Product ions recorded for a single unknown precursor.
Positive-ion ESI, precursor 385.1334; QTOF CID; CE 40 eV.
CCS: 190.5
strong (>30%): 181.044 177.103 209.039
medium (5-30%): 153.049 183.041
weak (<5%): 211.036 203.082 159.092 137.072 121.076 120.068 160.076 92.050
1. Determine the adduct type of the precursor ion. [M+H]+
2. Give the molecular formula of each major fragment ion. 181.044 C8H9N2OS+; 177.103 C10H13N2O+; 153.049 C7H9N2S+
3. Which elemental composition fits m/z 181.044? C8H9N2OS+
4. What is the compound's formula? C19H20N4O3S
5. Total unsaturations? 12
6. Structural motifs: amide; lactam; benzene ring; thiazole
7. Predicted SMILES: O=C(Cc1csc(N2CCCC2=O)n1)Nc1cccc(N2CCCC2=O)c1
